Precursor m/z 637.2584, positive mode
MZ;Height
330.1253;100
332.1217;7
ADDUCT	[2M+Na]+
NEUTRAL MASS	307.1354
FORMULA	C15H21N3O2S
RDBE	7
INSTRUMENT	Bruker timsTOF Pro 2
COLLISION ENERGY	20 eV
CCS	256.8
